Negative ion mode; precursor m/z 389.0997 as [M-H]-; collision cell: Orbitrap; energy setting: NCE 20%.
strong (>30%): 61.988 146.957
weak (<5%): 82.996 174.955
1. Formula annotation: C19H22N2O3S2
2. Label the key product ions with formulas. 82.996 C4H3S-
